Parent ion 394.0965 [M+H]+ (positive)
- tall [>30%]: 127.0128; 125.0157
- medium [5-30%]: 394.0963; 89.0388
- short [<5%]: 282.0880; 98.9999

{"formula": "C21H16ClN3O3", "groups": "amide, benzene ring, pyrazole, aryl chloride", "smiles": "C(c1ccc(Cl)cc1)n1nccc1NC(=O)c1cc(=O)c2cc(C)ccc2o1", "instrument": "Bruker timsTOF Pro 2", "collision_energy": "20/40/60 eV combined", "ccs": "201.9"}
